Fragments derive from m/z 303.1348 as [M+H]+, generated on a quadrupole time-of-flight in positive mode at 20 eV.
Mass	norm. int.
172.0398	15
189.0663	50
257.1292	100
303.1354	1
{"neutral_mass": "302.1267", "candidate_formulas": "C8H20ClFN6O3 (+1.9 ppm), C16H18N2O4 (+2.9 ppm), C11H16F2N6O2 (-9.1 ppm), C13H19F5O2 (-9.9 ppm); 40 CHNOPSFCl formulas within 10 ppm", "formula": "C16H18N2O4", "smiles": "CC(C)(C)C(NC(=O)c1coc(-c2ccccc2)n1)C(=O)O"}
